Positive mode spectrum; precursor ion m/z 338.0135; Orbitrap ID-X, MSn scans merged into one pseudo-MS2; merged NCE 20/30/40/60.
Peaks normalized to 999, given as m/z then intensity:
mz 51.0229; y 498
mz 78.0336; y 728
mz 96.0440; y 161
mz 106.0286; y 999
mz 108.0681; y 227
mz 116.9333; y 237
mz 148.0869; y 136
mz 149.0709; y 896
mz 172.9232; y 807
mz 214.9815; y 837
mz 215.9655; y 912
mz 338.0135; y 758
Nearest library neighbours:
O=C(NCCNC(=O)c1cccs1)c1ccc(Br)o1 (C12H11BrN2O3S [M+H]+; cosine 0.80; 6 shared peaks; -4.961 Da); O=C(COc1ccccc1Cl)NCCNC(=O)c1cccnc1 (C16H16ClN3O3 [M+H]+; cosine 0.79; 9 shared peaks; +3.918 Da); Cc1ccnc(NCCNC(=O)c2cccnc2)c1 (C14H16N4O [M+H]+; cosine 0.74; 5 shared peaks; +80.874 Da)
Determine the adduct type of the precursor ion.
[M+H]+
Which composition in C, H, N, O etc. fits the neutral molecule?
C13H12BrN3O3
Molecular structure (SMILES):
O=C(NCCNC(=O)c1ccc(Br)o1)c1cccnc1
